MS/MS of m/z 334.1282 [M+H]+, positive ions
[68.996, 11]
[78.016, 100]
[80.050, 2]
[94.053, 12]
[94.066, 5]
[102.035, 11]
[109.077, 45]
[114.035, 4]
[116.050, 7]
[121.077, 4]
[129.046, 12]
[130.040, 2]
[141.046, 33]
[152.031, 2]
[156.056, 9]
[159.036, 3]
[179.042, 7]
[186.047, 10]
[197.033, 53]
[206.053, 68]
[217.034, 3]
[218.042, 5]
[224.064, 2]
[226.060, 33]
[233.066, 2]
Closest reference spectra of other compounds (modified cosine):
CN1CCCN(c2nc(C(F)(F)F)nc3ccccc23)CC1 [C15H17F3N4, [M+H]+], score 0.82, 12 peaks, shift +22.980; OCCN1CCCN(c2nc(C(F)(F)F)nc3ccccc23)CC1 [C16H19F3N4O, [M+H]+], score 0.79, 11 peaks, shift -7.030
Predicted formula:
C16H14F3N5
What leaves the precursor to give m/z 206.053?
C6H9FN2
Structural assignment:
c1ccc2c(N3CCc4c(ncn4C)C3)nc(C(F)(F)F)nc2c1
MS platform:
Bruker timsTOF Pro 2
CE:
60 eV
Collision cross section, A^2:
170.9
